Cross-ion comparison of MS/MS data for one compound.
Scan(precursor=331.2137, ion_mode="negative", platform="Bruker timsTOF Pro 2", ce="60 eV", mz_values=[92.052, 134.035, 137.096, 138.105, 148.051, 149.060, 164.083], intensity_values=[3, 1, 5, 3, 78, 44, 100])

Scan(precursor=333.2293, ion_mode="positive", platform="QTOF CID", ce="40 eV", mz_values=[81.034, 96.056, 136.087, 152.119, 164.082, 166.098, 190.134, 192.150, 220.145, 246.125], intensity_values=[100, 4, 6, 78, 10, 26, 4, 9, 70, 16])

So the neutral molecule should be 332.2210 from 331.2137 as [M-H]-; 332.2220 from 333.2293 as [M+H]+.
1. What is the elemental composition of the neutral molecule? C18H28N4O2
2. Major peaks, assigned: from the [M-H]- precursor, 164.083 C8H10N3O-, 138.105 C7H12N3-
3. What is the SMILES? CN(Cc1ccoc1)C(=O)Nc1cc(C(C)(C)C)nn1C(C)(C)C
